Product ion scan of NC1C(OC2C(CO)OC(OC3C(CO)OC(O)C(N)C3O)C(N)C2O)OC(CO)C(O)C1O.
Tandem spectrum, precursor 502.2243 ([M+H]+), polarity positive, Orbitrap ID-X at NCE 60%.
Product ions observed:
```text
45.0334 1.00
57.0697 0.19
58.0411 0.12
72.0441 0.23
73.0281 0.46
84.0441 0.31
89.0594 0.33
96.0442 0.13
98.0597 0.23
126.0546 0.23
144.0655 0.18
162.0759 0.39
```
